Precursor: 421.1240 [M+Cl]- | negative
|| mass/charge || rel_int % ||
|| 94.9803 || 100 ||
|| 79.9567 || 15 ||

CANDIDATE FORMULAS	C17H33Cl2O3P (+0.4 ppm), C23H19FN4O (+0.8 ppm), C26H18N4 (+3.8 ppm), C16H16F2N10 (+4.8 ppm); 59 CHNOPSFCl formulas within 5 ppm
FORMULA	C23H19FN4O
INSTRUMENT	Orbitrap ID-X
COLLISION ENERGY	NCE 60
